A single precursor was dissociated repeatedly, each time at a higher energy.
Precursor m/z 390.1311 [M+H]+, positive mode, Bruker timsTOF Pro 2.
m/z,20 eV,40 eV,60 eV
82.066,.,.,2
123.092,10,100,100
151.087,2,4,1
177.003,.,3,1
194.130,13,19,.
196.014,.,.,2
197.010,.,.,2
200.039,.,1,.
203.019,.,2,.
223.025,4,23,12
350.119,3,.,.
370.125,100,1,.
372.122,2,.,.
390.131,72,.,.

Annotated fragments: 370.125 C16H19ClF2N5O+; 223.025 C8H7ClF3N2+; 194.130 C10H16N3O+
Which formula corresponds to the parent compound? C16H19ClF3N5O
Molecular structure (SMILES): Cc1nn(C)c(C)c1CC(=O)NCCNc1ncc(C(F)(F)F)cc1Cl
Which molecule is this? N-(2-{[3-chloro-5-(trifluoromethyl)pyridin-2-yl]amino}ethyl)-2-(1,3,5-trimethyl-1H-pyrazol-4-yl)acetamide
